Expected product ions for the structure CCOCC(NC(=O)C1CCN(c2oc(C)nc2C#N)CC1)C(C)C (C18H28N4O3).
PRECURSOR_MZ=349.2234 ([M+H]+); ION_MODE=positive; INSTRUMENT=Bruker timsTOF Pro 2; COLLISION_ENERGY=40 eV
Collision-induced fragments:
ABUNDANT (over 30%) | 84.0809 [C5H10N+] 107.0243 [C5H3N2O+] 148.0871 [C8H10N3+] 176.0823 [C9H10N3O+] 190.0979 [C10H12N3O+] 217.1087 [C11H13N4O+] 218.0996
LESS ABUNDANT (5 to 30%) | 109.0399 [C5H5N2O+]
CCS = 184.2
